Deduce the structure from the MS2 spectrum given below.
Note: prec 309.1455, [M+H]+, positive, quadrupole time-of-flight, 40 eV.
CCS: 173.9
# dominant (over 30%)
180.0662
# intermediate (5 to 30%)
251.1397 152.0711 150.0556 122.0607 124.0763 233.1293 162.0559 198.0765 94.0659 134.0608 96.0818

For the [M+H]+ case the neutral comes to 309.1455 - 1.0073 = 308.1382 Da.
Exam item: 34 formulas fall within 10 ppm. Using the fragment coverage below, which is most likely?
C15H20N2O5 +3.3 ppm, 100%
C13H22F2N2O2S +4.0 ppm, 82%
C13H17FN6O2 -4.8 ppm, 53%
The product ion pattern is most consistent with C15H20N2O5 (mass error +3.3 ppm, RDBE 7).
Reading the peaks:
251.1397 C13H19N2O3+, loss of C2H2O2
233.1293 C13H17N2O2+, loss of C2H4O3
180.0662 C9H10NO3+, loss of C6H11NO2
162.0559 C9H8NO2+, loss of C6H13NO3
152.0711 C8H10NO2+, loss of C7H11NO3
150.0556 C8H8NO2+, loss of C7H13NO3
124.0763 C7H10NO+, loss of C8H11NO4
122.0607 C7H8NO+, loss of C8H13NO4
94.0659 C6H8N+, loss of C9H13NO5
Substructure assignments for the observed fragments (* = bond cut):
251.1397 *C(NC(=O)c1coc(C2CCOCC2)n1)C(*)(C)C
180.0662 *C(=O)c1coc(C2CCOCC2)n1
152.0711 *c1coc(C2CCOCC2)n1
150.0556 *c1coc(C2CCOCC2)n1
The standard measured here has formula C15H20N2O5 and structure CC1(C)COC(=O)C1NC(=O)c1coc(C2CCOCC2)n1.
Record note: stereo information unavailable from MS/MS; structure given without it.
